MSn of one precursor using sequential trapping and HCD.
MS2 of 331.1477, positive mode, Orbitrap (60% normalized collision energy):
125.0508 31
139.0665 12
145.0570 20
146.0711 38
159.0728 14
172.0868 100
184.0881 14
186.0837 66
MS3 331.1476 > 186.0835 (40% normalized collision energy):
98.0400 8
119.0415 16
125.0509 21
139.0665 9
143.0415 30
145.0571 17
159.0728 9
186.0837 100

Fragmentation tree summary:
C16H17F2N6+ -(C8H7N3)-> C8H10F2N3+
{"adduct": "[M+H]+", "formula": "C16H16F2N6", "smiles": "Cc1nc(C(F)F)cc(N2CCN(c3ncccc3C#N)CC2)n1", "name": "2-{4-[6-(difluoromethyl)-2-methylpyrimidin-4-yl]piperazin-1-yl}pyridine-3-carbonitrile"}
